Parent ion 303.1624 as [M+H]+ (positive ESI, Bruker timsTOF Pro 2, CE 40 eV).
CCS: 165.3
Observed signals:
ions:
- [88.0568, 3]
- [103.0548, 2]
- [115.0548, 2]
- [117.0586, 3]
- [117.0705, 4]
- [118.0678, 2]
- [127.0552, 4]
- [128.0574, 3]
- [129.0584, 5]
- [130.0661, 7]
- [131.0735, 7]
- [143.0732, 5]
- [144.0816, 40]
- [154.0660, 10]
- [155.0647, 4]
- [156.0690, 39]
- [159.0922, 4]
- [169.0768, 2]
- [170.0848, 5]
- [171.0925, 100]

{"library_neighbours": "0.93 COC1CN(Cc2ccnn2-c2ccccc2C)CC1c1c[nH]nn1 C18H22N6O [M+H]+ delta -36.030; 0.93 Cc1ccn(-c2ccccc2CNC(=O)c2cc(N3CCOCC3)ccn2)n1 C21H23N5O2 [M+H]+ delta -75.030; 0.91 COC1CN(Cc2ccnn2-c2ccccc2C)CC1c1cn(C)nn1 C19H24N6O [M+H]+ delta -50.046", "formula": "C16H19FN4O", "precursor_ion": "C16H20FN4O+", "smiles": "c1cc(CN2CC(F)CC2C(N)=O)n(-c2ccccc2C)n1"}
